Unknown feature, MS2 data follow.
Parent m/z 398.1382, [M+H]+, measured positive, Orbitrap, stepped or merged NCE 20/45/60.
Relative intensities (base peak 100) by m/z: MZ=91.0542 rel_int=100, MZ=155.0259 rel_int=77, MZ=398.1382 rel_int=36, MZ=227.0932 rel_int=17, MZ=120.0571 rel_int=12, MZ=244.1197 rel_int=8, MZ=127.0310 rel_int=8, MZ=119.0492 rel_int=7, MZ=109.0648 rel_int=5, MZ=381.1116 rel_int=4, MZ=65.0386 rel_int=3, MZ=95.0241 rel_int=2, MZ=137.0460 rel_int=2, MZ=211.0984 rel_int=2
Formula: C20H20ClN5O2
Smiles: NC(=O)c1cnc(NCCc2ccc(O)c(Cl)c2)nc1NCc1ccccc1
